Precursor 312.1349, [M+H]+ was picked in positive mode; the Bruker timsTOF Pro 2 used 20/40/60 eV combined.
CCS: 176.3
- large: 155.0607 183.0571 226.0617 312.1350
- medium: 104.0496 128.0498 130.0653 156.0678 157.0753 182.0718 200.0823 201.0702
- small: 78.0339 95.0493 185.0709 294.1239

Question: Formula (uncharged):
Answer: C17H17N3O3
Question: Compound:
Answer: rac-(1R,2S)-2-{[2,2'-bipyridine]-5-amido}cyclopentane-1-carboxylic acid
Question: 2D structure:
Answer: O=C(NC1CCCC1C(=O)O)c1ccc(-c2ccccn2)nc1
